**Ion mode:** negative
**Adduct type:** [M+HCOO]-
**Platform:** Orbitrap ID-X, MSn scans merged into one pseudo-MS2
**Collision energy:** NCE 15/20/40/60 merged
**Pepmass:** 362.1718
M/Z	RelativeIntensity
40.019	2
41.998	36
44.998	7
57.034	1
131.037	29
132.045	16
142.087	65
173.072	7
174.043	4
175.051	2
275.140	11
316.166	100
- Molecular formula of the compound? C17H23N3O3
- Key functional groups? alcohol; urea; benzene ring
- Canonical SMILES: Cc1noc(-c2ccccc2)c1NC(=O)NC(C)(C)C(C)(C)O
